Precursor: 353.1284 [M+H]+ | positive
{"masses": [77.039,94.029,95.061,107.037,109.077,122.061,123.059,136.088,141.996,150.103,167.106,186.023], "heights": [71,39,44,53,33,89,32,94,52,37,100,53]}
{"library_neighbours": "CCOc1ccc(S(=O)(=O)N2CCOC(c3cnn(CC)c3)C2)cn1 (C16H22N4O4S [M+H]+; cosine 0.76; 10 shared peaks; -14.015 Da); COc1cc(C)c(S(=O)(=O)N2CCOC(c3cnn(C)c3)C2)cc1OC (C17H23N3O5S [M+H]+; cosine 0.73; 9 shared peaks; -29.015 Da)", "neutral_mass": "352.1205", "formula": "C15H20N4O4S", "smiles": "CCOc1ccc(S(=O)(=O)NC2CCOC2c2cnn(C)c2)cn1", "name": "6-ethoxy-N-[(2R,3S)-2-(1-methyl-1H-pyrazol-4-yl)oxolan-3-yl]pyridine-3-sulfonamide", "instrument": "Bruker timsTOF Pro 2", "collision_energy": "40 eV", "ccs": "185.8"}
